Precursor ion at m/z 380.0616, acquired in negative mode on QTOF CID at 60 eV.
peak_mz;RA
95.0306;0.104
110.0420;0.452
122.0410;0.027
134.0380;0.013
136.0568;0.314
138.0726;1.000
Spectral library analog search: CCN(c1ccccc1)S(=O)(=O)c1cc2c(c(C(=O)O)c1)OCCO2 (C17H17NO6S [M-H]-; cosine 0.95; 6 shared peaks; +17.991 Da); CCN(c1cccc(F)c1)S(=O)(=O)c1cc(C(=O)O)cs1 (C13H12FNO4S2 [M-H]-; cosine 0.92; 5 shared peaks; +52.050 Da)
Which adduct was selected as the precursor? [M-H]-
Based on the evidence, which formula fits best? C17H16FNO6S
Note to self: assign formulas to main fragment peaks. 138.0726 C8H9FN-, 136.0568 C8H7FN-, 110.0420 C6H5FN-, 95.0306 C6H4F-
Candidate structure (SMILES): c1cc(F)cc(N(CC)S(=O)(=O)c2cc3c(c(C(=O)O)c2)OCCO3)c1
Identify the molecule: 7-[ethyl(3-fluorophenyl)sulfamoyl]-2,3-dihydro-1,4-benzodioxine-5-carboxylic acid
